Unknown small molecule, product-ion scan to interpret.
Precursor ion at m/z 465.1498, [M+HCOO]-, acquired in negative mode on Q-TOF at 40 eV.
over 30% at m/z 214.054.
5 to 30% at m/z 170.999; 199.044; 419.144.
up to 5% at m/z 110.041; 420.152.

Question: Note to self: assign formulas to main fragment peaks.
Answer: 419.144 C21H24FN2O4S-; 214.054 C9H12NO3S-; 199.044 C9H11O3S-; 110.041 C6H5FN-
Question: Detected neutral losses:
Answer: CH2O2 (formic acid from the adduct) to 419.144
Question: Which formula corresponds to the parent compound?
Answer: C21H25FN2O4S
Question: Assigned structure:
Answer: c1(OCCC)ccc(S(=O)(=O)N2CCC(C(=O)Nc3ccc(F)cc3)CC2)cc1
Question: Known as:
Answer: N-(4-fluorophenyl)-1-(4-propoxybenzenesulfonyl)piperidine-4-carboxamide
